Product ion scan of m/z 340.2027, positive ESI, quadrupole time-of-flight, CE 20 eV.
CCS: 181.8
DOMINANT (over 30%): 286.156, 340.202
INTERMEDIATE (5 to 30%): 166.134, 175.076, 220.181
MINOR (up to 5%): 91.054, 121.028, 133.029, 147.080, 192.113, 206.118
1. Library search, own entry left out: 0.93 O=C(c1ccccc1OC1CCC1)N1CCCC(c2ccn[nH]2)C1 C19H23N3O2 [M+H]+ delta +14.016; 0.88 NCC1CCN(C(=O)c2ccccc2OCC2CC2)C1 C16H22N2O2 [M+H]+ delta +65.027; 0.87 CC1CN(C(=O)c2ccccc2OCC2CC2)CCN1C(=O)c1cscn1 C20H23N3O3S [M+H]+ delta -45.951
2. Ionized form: [M+H]+
3. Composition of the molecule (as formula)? C20H25N3O2
4. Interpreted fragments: 286.156 C16H20N3O2+, 175.076 C11H11O2+, 166.134 C9H16N3+, 147.080 C10H11O+, 121.028 C7H5O2+
5. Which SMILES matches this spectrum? Cc1cc(C2CCCN(C(=O)c3ccccc3OC3CCC3)C2)n[nH]1
